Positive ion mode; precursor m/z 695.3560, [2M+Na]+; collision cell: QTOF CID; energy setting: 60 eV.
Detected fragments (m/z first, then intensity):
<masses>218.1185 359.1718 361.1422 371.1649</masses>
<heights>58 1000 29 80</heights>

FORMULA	C21H24N2O2
SMILES	O=C(c1cccc(CO)c1)N1CCCC1CN1CCc2ccccc21
NAME	(3-{2-[(2,3-dihydro-1H-indol-1-yl)methyl]pyrrolidine-1-carbonyl}phenyl)methanol
